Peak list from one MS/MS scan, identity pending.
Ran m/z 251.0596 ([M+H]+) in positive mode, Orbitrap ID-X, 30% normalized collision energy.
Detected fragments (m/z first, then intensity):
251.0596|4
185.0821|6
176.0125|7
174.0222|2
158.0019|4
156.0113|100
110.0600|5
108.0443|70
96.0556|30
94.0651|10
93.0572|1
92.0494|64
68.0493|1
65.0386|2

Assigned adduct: [M+H]+. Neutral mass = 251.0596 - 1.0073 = 250.0523 Da.
The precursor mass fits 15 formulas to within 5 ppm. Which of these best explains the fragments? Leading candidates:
C10H10N4O2S -0.5 ppm, 97%
C8H4F2N8 -1.5 ppm, 55%
C5H13F2N2O5P -2.8 ppm, 53%
C7H8F2N4O4 +3.8 ppm, 61%
m/z 156.0113 -> C6H6NO2S+ (from C10H10N4O2S); no match within C7H8F2N4O4.
The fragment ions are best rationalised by C10H10N4O2S (delta -0.5 ppm, RDBE 8).
Identify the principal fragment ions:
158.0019 C4H4N3O2S+, loss of C6H7N
156.0113 C6H6NO2S+, loss of C4H5N3
96.0556 C4H6N3+, loss of C6H5NO2S
94.0651 C6H8N+, loss of C4H3N3O2S
92.0494 C6H6N+, loss of C4H5N3O2S
Substructure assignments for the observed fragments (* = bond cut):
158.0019 *S(=O)(=O)Nc1ncccn1
156.0113 *S(=O)(=O)c1ccc(N)cc1
96.0556 *Nc1ncccn1
94.0651 *c1ccc(N)cc1
Identification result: sulfadiazine (C10H10N4O2S) with SMILES Nc1ccc(S(=O)(=O)Nc2ncccn2)cc1.
